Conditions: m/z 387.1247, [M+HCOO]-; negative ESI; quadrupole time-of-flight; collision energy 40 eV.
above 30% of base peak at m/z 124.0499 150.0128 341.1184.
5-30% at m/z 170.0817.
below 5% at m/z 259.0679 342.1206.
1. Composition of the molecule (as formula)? C16H18N6OS
2. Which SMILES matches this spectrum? Cn1cc(C(=O)NCC2CCCN2c2ncnc3sccc23)cn1
3. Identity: 1-methyl-N-[(1-{thieno[2,3-d]pyrimidin-4-yl}pyrrolidin-2-yl)methyl]-1H-pyrazole-4-carboxamide
